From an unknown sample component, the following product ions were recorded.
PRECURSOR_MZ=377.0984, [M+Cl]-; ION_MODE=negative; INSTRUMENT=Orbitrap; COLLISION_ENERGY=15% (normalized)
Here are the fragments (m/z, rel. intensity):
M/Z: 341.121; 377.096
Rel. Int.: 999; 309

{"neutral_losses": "ClH (hydrogen chloride) to 341.121", "formula": "C18H16F2N4O", "smiles": "c1(C)cc(C)nn1-c1ccc(C(=O)NCc2cc(F)cc(F)c2)cn1", "name": "N-[(3,5-DIFLUOROPHENYL)METHYL]-6-(3,5-DIMETHYL-1H-PYRAZOL-1-YL)PYRIDINE-3-CARBOXAMIDE"}
